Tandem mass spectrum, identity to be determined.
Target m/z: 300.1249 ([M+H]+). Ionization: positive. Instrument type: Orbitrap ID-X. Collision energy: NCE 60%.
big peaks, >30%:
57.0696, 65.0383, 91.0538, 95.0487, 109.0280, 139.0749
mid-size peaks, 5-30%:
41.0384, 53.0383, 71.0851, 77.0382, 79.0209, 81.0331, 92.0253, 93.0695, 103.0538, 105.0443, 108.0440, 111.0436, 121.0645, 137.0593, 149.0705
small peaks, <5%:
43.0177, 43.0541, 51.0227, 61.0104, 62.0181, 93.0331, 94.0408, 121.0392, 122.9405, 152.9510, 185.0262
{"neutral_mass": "299.1191", "precursor_ion": "C14H22NO4S+", "fragments": "103.0538 C8H7+; 95.0487 C6H7O+; 92.0253 C6H4O+; 91.0538 C7H7+; 81.0331 C5H5O+; 77.0382 C6H5+; 65.0383 C5H5+; 57.0696 C4H9+", "diagnostic_ions": "77.0382 = phenyl; 57.0696 = butyl cation", "formula": "C14H21NO4S", "rdbe": "5", "groups": "amide; sulfonamide; benzene ring", "smiles": "CCOc1ccc(S(=O)(=O)NC(=O)CC(C)(C)C)cc1"}
